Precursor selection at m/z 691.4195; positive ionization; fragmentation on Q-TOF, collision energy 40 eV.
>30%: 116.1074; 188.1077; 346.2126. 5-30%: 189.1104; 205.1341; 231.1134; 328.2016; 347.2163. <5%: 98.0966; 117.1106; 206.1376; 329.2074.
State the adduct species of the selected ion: [2M+H]+. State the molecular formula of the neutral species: C19H27N3O3. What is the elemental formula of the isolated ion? C38H55N6O6+. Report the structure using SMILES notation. C1CCC(NC(=O)NCc2ccc(N3CCCCC3=O)cc2)C(O)C1. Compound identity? 3-(2-hydroxycyclohexyl)-1-{[4-(2-oxopiperidin-1-yl)phenyl]methyl}urea.
